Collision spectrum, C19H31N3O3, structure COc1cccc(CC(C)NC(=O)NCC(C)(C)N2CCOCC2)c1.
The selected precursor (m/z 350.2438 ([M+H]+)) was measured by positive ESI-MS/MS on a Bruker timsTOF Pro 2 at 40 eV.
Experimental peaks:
72.082 / 11; 88.077 / 13; 91.055 / 3; 115.087 / 4; 121.066 / 100; 142.123 / 3; 149.097 / 88; 166.124 / 8; 185.130 / 5; 263.176 / 6
